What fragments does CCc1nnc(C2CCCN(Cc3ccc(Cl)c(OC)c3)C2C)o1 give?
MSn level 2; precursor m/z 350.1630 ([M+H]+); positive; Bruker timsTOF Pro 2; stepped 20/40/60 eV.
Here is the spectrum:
77.0390 (5) | 89.0390 (5) | 91.0549 (7) | 99.0004 (2) | 105.0343 (9) | 112.0081 (4) | 125.0160 (16) | 153.1032 (15) | 155.0268 (100) | 350.1636 (49)
Collision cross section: 185.7
